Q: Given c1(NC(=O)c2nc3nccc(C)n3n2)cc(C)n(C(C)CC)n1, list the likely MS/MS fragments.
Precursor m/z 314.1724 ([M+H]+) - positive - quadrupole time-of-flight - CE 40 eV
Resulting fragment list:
135.0670	100
124.0508	69
240.0995	69
161.0462	20
93.0453	4
258.1099	3
180.1133	3
296.1626	3
160.0624	2
96.0560	2
